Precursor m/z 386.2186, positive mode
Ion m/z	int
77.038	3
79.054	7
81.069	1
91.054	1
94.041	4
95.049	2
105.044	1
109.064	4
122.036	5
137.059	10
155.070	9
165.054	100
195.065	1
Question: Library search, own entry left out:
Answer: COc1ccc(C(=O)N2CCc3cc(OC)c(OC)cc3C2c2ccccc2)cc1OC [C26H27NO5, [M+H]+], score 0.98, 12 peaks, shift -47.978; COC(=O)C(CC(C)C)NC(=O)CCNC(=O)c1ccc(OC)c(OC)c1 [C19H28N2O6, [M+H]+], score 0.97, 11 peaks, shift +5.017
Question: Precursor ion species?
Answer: [M+H]+
Question: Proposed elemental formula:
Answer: C20H27N5O3
Question: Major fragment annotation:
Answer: 165.054 C9H9O3+; 137.059 C8H9O2+; 79.054 C6H7+
Question: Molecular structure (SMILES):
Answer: CCNc1cc(C)nc(N2CCN(C(=O)c3ccc(OC)c(OC)c3)CC2)n1
Question: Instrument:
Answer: Orbitrap ID-X
Question: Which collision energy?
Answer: NCE 60%
